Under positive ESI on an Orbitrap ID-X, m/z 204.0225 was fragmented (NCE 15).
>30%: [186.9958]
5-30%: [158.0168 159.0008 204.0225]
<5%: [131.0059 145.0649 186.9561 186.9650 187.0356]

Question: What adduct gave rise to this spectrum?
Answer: [M+H]+
Question: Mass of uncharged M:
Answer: 203.0149
Question: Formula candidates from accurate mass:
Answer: C9H5N3OS (-0.5 ppm), C8H7ClFNO2 (+1.4 ppm), C4H8F2NO4P (-3.3 ppm); 6 CHNOPSFCl formulas within 5 ppm
Question: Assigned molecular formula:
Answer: C8H7ClFNO2
Question: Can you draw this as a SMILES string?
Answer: NC(C(=O)O)c1ccc(Cl)c(F)c1
